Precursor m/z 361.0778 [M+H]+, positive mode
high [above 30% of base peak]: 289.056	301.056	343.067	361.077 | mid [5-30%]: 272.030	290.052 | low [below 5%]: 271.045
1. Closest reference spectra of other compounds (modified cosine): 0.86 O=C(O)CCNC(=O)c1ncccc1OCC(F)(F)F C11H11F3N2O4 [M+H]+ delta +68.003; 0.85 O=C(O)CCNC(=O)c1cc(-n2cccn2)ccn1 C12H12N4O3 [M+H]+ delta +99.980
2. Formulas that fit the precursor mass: C16H13FN4O3S (+3.6 ppm), C11H14ClFN8OS (+5.9 ppm), C19H18ClO3P (+6.4 ppm), C12H22ClO8P (-9.9 ppm); 138 CHNOPSFCl formulas within 10 ppm
3. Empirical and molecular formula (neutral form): C16H13FN4O3S
4. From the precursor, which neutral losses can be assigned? H2O (water) to 343.067, C2H4O2 (acetic acid) to 301.056
5. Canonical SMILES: O=C(O)CCNC(=O)c1nc(-c2cccs2)n(-c2ccc(F)cc2)n1
6. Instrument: Bruker timsTOF Pro 2
7. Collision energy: 20 eV
8. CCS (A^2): 185.4
